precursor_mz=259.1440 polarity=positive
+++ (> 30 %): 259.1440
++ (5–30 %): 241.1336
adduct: [M+H]+
candidate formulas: C15H18N2O2 (-0.4 ppm), C7H20ClFN6O (-1.5 ppm), C12H22ClF3 (+2.0 ppm), C8H18N8S (-3.1 ppm), C12H19FN2O3 (-4.8 ppm); 9 CHNOPSFCl formulas within 5 ppm
formula: C15H18N2O2
neutral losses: H2O (water) to 241.1336
groups: alcohol; methoxy; benzene ring; pyridine; piperidine
smiles: COc1cccc2c(N3CCCC(O)C3)nccc12
name: (3S)-1-(5-methoxyisoquinolin-1-yl)piperidin-3-ol
instrument: Orbitrap ID-X
collision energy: NCE 20%
